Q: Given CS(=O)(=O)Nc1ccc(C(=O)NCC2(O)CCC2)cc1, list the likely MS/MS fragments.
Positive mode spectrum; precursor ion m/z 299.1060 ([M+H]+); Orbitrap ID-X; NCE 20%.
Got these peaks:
mz,intensity,formula
84.0808,7,C5H10N+
198.0220,100,C8H8NO3S+
281.0958,38,C13H17N2O3S+
